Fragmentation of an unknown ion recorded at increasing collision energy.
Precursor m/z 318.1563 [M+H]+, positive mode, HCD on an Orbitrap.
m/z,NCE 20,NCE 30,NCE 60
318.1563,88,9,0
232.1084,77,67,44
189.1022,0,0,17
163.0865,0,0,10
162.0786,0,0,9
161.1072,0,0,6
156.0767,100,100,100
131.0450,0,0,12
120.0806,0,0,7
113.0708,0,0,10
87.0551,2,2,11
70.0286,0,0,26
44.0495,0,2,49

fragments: 232.1084 C12H14N3O2+, 189.1022 C11H13N2O+, 156.0767 C6H10N3O2+, 87.0551 C3H7N2O+, 70.0286 C3H4NO+, 44.0495 C2H6N+
formula: C15H19N5O3
smiles: Cc1nn(CCNC(=O)N2CCNC2=O)c(C)c1-c1ccco1
